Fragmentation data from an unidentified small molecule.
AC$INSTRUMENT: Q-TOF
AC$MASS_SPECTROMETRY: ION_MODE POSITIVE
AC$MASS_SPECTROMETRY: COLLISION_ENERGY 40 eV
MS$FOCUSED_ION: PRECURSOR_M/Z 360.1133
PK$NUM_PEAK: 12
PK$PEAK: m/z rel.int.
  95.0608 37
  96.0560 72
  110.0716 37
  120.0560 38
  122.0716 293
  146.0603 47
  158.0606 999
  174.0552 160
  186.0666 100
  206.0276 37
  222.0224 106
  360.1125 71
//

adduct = [M+H]+
fragments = 222.0224 C10H8NO3S+, 206.0276 C10H8NO2S+, 158.0606 C10H8NO+, 146.0603 C9H8NO+, 122.0716 C6H8N3+, 120.0560 C6H6N3+, 110.0716 C5H8N3+, 96.0560 C4H6N3+
formula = C16H17N5O3S
rdbe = 11
groups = sulfonamide; benzene ring
smiles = Cc1nc(-c2ccc(S(=O)(=O)NC3CCc4ncnn4C3)cc2)co1
